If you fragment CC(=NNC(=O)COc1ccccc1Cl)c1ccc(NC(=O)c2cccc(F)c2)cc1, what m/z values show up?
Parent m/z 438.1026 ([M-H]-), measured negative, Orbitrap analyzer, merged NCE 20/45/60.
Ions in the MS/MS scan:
<peaks>
438.1003 999
359.1068 178
268.0880 204
240.0819 434
239.0613 160
214.0666 284
199.0428 216
159.0557 257 [C9H7N2O-]
126.9949 466
126.0108 379
95.0296 447 [C6H4F-]
</peaks>
